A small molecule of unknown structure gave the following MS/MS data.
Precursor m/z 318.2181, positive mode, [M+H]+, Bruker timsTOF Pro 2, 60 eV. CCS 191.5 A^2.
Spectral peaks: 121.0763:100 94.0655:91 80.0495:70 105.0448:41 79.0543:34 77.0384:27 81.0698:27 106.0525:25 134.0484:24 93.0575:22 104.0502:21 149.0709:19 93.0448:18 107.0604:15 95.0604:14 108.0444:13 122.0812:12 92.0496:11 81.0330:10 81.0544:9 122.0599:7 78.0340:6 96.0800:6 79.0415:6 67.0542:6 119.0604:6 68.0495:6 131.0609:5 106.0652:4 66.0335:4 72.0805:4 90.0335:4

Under [M+H]+, neutral M equals 318.2181 - 1.0073 = 317.2108 Da.
Searched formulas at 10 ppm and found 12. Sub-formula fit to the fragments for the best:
C11H27N9S -0.6 ppm, 74%
C18H27N3O2 +1.6 ppm, 88%
C11H24FN9O +6.4 ppm, 78%
On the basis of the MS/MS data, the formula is C18H27N3O2 (+1.6 ppm; 7 rings and double bonds).
Assign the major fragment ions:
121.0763 C7H9N2+, loss of C11H19NO2
105.0448 C6H5N2+, loss of C12H23NO2
94.0655 C6H8N+, loss of C12H20N2O2
80.0495 C5H6N+, loss of C13H22N2O2
79.0543 C6H7+, loss of C12H21N3O2
Bond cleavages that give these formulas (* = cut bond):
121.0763 *C1CC1c1cnn(C)c1
105.0448 *C1CC1c1cnn(*)c1
79.0543 *CC1(*)CCCC1
Correct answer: c1nn(C)cc1C1CC1C(=O)N1CC(C)(C)OC2(CCCC2)C1 with formula C18H27N3O2
